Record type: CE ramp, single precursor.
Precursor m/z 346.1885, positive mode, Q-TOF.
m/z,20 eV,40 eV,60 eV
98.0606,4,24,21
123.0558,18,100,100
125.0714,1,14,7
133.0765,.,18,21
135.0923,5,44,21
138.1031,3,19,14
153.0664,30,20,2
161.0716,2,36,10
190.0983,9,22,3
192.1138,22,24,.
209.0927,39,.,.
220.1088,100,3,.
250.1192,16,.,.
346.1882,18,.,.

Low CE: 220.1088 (C11H14N3O2+) most intense. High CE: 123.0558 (C6H7N2O+) most intense.
Which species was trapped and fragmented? [M+H]+
Provide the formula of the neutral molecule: C17H23N5O3
Can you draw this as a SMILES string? CCc1onc(C)c1NC(=O)C1CC(=O)N(C)C1c1cnn(C)c1C
